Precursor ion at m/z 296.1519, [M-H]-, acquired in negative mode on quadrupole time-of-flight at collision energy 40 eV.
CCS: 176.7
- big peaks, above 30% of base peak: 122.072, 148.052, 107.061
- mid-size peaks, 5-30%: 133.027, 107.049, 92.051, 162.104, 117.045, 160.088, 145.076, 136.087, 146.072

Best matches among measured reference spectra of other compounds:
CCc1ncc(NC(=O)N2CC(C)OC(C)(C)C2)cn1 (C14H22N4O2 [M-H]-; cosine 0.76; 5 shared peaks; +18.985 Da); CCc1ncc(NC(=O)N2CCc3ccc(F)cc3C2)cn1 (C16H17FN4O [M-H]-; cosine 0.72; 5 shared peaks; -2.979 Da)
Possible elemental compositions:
C16H19N5O (+0.7 ppm), C13H25F2NO2S (+6.0 ppm), C12H27NO5S (-6.1 ppm), C12H25ClFN3O2 (-9.3 ppm); 19 CHNOPSFCl formulas within 10 ppm
State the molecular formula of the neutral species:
C16H19N5O
Predicted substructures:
urea; pyridine; pyrimidine
Which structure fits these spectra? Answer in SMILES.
CCc1ncc(NC(=O)N(Cc2ccccn2)C2CC2)cn1
